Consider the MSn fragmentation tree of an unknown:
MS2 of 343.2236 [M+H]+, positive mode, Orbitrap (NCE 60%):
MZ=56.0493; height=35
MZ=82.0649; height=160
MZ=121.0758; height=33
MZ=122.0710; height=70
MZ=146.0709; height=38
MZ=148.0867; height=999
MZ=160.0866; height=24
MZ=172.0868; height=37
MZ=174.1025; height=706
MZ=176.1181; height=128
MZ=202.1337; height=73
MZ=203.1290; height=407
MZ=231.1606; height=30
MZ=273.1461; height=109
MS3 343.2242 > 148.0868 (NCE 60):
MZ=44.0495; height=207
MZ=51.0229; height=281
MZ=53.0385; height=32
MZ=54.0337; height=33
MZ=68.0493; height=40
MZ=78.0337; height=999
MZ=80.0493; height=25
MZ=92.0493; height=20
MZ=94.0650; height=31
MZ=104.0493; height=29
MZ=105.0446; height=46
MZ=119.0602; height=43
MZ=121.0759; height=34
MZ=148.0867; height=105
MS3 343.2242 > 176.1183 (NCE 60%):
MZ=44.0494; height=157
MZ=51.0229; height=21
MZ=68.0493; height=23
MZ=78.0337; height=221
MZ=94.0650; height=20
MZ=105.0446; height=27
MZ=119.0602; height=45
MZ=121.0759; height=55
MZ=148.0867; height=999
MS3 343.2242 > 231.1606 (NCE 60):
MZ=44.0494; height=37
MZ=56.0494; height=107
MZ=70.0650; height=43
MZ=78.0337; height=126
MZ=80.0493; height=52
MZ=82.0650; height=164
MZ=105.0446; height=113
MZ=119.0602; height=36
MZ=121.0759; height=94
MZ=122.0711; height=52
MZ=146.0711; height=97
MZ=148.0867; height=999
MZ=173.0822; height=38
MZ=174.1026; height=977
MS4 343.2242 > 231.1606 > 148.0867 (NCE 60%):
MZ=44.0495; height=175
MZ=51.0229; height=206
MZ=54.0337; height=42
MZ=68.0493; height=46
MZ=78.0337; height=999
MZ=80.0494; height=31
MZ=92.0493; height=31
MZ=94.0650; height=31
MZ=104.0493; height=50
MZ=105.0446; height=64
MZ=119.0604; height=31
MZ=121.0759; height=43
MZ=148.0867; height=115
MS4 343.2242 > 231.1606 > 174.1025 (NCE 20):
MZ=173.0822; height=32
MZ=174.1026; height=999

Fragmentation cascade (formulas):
C18H27N6O+ -(C10H17N3O)-> C8H10N3+
C18H27N6O+ -(C8H13N3O)-> C10H14N3+
C18H27N6O+ -(C5H8N2O)-> C13H19N4+ -(C5H9N)-> C8H10N3+
C18H27N6O+ -(C5H8N2O)-> C13H19N4+ -(C3H7N)-> C10H12N3+
formula	C18H26N6O
smiles	C(c1nc(C(C)C)no1)N1CCN(c2cc(C3CCC3)ncn2)CC1
